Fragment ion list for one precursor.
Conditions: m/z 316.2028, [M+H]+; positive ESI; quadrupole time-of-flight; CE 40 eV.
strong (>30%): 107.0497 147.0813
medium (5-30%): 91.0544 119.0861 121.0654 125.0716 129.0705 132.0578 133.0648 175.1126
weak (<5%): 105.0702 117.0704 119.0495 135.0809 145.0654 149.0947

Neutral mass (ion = [M+H]+): 316.2028 - 1.0073 = 315.1955 Da.
Of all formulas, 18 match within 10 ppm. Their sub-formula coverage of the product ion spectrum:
C18H25N3O2 +2.7 ppm, 95%
C13H26ClN7 +5.4 ppm, 66%
C11H22FN9O +7.6 ppm, 93%
Coverage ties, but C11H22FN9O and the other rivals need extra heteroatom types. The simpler C18H25N3O2 is right (+2.7 ppm; RDBE 8).
Fragment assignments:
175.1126 C12H15O+, loss of C6H11N3O
147.0813 C10H11O+, loss of C8H15N3O
132.0578 C7H6N3+, loss of C11H20O2
129.0705 C10H9+, loss of C8H17N3O2
125.0716 C6H9N2O+, loss of C12H17NO
121.0654 C8H9O+, loss of C10H17N3O
119.0861 C9H11+, loss of C9H15N3O2
107.0497 C7H7O+, loss of C11H19N3O
91.0544 C7H7+, loss of C11H19N3O2; benzyl/tropylium
Cleavage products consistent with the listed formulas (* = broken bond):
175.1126 *CCCC(*)c1ccc(OCC)cc1
147.0813 *CC(*)c1ccc(OCC)cc1
125.0716 *CCCc1nc(C)no1
121.0654 *c1ccc(OCC)cc1
Solution: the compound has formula C18H25N3O2 and SMILES CCOc1ccc(C2CCCN2CCCc2nc(C)no2)cc1.
